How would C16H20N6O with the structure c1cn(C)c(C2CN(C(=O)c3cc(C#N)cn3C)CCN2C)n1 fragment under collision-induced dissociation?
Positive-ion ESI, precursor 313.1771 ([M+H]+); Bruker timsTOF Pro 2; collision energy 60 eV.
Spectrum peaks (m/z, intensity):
mz 78.034 I 25
mz 82.053 I 5
mz 83.060 I 51
mz 97.076 I 34
mz 98.084 I 36
mz 103.029 I 2
mz 105.045 I 33
mz 133.040 I 100
mz 201.113 I 6
